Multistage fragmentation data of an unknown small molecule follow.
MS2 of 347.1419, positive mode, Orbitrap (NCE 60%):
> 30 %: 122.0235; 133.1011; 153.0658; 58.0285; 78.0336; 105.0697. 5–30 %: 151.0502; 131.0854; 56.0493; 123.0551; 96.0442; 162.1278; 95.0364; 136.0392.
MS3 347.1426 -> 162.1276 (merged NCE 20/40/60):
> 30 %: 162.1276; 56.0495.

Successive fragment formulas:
C18H23N2O3S+ -(C7H7NO3S)-> C11H16N+
1. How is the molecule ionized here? [M+H]+
2. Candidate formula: C18H22N2O3S
3. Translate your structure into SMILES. CS(=O)(=O)c1ccc(C(=O)N(C)C(C)c2cc(C)ccc2C)cn1
